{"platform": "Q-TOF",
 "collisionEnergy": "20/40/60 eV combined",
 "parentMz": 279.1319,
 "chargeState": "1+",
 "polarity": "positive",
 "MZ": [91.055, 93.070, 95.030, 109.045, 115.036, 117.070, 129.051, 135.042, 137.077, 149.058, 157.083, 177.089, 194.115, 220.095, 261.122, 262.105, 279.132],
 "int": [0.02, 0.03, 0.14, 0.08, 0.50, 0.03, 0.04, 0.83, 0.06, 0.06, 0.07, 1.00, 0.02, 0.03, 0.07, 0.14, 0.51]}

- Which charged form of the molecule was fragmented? [M+H]+
- Neutral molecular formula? C12H17F3N2O2
- Elucidated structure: NC(=O)CC(=O)NC12CCC(C(F)(F)F)(CC1)CC2
